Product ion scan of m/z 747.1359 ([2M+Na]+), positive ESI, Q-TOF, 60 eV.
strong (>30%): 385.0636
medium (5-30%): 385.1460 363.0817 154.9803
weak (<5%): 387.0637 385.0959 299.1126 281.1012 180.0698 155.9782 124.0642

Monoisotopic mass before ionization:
362.0737
Give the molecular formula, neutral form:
C17H15FN2O4S
Output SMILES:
CN(C(=O)c1ccc(C(=O)O)s1)C1CCN(c2ccccc2F)C1=O
What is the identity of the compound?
5-{[1-(2-fluorophenyl)-2-oxopyrrolidin-3-yl](methyl)carbamoyl}thiophene-2-carboxylic acid
